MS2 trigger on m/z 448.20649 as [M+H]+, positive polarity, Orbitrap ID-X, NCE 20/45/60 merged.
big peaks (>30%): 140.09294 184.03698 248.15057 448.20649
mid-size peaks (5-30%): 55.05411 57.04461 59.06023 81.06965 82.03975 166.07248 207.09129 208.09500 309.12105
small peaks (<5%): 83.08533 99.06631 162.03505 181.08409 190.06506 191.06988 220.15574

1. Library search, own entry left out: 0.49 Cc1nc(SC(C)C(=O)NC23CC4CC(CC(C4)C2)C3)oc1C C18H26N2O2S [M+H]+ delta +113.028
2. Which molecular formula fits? C21H24F3N7O
3. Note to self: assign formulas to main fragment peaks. 248.15057 C12H18N5O+, 207.09129 C14H11N2+, 184.03698 C9H5F3N+, 140.09294 C5H10N5+, 81.06965 C6H9+
4. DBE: 12
5. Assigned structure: CNc1nc(C)nc(NC2CCCC(C(=O)NCc3ccc(C#N)cc3C(F)(F)F)C2)n1
